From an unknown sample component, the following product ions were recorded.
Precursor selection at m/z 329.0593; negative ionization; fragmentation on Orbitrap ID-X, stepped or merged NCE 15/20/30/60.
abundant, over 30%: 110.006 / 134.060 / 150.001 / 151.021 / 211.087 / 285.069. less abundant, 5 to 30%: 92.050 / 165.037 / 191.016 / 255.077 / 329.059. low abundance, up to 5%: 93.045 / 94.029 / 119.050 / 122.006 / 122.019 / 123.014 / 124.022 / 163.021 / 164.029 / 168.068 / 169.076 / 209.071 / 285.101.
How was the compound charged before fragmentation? [M-H]-
Formula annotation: C16H14N2O4S
Proposed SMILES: N(C(=O)CSc1ncccc1C(=O)O)c1ccc(C(C)=O)cc1
What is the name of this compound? 2-{[2-(4-acetylanilino)-2-oxoethyl]sulfanyl}nicotinic acid
